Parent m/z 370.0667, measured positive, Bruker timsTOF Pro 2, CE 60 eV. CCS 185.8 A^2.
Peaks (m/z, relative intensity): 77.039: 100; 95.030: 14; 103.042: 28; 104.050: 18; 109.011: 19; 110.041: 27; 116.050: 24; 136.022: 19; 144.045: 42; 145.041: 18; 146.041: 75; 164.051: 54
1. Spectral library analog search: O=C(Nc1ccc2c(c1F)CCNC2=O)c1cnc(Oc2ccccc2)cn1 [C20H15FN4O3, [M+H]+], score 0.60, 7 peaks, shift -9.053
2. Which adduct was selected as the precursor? [M+H]+
3. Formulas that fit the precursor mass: C11H12FN9OS2 (+1.1 ppm), C18H12FN3O3S (+2.9 ppm), C15H8FN7O4 (-7.5 ppm); 148 CHNOPSFCl formulas within 10 ppm
4. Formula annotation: C18H12FN3O3S
5. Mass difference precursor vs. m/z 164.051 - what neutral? C9H6N2O2S
6. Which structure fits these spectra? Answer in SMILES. O=C1C(Sc2nnc(-c3ccccc3)o2)CC(=O)N1c1ccccc1F
